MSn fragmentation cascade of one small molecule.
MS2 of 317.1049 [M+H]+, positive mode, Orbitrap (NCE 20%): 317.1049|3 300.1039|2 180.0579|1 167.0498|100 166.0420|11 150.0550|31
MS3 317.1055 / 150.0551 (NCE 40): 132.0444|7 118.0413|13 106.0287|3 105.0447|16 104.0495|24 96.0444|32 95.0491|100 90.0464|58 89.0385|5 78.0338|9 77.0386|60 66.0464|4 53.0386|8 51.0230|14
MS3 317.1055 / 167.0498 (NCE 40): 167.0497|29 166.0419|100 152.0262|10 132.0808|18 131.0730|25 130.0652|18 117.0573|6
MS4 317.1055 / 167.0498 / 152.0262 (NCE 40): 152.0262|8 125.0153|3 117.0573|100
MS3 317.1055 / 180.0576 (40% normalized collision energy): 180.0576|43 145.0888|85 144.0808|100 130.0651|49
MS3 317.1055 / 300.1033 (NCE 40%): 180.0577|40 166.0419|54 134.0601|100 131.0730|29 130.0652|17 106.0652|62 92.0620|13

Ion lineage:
C17H18ClN2O2+, minus C9H10ClN gives C8H8NO2+
C17H18ClN2O2+, minus C7H7NO2 gives C10H11ClN+
C17H18ClN2O2+, minus HO gives C17H17ClN2O+
{"formula": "C17H17ClN2O2", "smiles": "c12ccc(Cl)cc1CCCN2Cc1ccc(C(=O)NO)cc1"}
